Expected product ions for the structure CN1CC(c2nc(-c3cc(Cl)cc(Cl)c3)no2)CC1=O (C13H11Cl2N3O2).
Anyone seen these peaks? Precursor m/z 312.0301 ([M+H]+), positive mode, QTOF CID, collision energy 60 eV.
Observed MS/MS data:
70.0657, int 12
80.0503, int 9
98.0610, int 100
108.9851, int 17
125.0032, int 6
144.9616, int 34
172.9675, int 8
CCS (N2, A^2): 178.9
